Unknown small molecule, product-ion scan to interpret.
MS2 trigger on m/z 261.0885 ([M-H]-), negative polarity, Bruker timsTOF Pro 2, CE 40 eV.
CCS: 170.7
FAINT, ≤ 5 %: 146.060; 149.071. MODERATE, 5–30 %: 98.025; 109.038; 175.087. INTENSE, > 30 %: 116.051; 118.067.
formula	C13H14N2O4
smiles	CC(=O)NCC(=O)N1CCc2cc(C(=O)O)ccc21
